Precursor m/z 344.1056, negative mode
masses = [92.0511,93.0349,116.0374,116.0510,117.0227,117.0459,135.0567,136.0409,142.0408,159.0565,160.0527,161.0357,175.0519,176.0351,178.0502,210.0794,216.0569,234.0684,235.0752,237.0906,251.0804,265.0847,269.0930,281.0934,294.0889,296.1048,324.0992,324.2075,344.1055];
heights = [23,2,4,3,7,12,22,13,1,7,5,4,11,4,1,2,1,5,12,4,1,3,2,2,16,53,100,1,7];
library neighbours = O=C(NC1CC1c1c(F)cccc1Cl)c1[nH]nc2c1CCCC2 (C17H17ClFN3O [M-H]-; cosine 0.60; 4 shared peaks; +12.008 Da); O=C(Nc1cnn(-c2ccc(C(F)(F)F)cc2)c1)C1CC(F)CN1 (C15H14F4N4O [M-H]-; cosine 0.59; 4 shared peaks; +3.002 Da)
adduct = [M-H]-
formula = C17H16FN3O4
fragments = 324.0992 C17H14N3O4-; 294.0889 C16H12N3O3-; 161.0357 C8H5N2O2-; 159.0565 C9H7N2O-; 136.0409 C7H6NO2-; 135.0567 C7H7N2O-; 117.0459 C7H5N2-; 92.0511 C6H6N-
neutral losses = FH (hydrogen fluoride) to 324.0992
smiles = COC(=O)c1ccc(F)c(NCC(=O)Nc2ccc(C(N)=O)cc2)c1
instrument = Bruker timsTOF Pro 2
collision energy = 20/40/60 eV combined
ccs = 188.7
